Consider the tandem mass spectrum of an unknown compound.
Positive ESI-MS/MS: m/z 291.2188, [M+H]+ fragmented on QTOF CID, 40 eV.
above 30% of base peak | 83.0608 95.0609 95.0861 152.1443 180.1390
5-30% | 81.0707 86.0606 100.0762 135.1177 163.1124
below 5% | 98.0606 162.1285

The [M+H]+ assignment implies a neutral mass of 291.2188 - 1.0073 = 290.2115 Da.
Within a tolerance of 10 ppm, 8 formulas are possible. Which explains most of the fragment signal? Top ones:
C13H27FN4O2 -1.0 ppm, 44%
C14H31N2O2P -2.7 ppm, 44%
C16H26N4O +3.0 ppm, 100%
C9H23FN10 +8.3 ppm, 48%
C13H30N4OS -8.6 ppm, 44%
m/z 152.1443: C10H18N+ (C16H26N4O); unassigned (C9H23FN10).
Most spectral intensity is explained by C16H26N4O; it sits at +3.0 ppm with RDBE 6.
My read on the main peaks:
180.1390 C11H18NO+, loss of C5H9N3
163.1124 C11H15O+, loss of C5H12N4
152.1443 C10H18N+, loss of C6H9N3O
95.0861 C7H11+, loss of C9H16N4O
95.0609 C5H7N2+, loss of C11H20N2O
83.0608 C4H7N2+, loss of C12H20N2O
81.0707 C6H9+, loss of C10H18N4O
Give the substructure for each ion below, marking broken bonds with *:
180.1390 *C(=O)N1CCCC2(CCCCC2)C1
152.1443 *N1CCCC2(CCCCC2)C1
95.0609 *Cc1cnn(C)c1
83.0608 *c1cnn(C)c1
Hence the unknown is Cn1cc(CNC(=O)N2CCCC3(CCCCC3)C2)cn1, corresponding to C16H26N4O.
